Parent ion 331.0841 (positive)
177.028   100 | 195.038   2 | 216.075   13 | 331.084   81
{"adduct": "[M+H]+", "neutral_mass": "330.0762", "formula": "C13H13F3N4OS", "fragments": "216.075 C9H9F3N3+, 177.028 C6H4F3N2O+", "name": "N-cyclopropyl-1-methyl-N-(4-methyl-1,3-thiazol-2-yl)-5-(trifluoromethyl)-1H-pyrazole-3-carboxamide", "smiles": "Cc1csc(N(C(=O)c2cc(C(F)(F)F)n(C)n2)C2CC2)n1", "instrument": "Bruker timsTOF Pro 2", "collision_energy": "20 eV", "ccs": "169.1"}
